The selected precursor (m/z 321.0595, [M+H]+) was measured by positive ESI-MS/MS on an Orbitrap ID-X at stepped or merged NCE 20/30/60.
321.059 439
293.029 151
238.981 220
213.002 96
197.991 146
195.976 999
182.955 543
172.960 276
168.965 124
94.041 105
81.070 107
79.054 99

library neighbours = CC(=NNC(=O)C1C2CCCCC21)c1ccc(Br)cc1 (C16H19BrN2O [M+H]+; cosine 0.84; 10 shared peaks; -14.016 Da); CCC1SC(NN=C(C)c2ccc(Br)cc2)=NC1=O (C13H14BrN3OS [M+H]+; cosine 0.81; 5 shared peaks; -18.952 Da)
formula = C15H17BrN2O
precursor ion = C15H18BrN2O+
fragments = 293.029 C13H14BrN2O+; 238.981 C9H8BrN2O+; 213.002 C8H10BrN2+; 197.991 C8H9BrN+; 195.976 C8H7BrN+; 94.041 C6H6O+; 81.070 C6H9+; 79.054 C6H7+
smiles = CC(=NNC(=O)C1CC12CCC2)c1ccc(Br)cc1
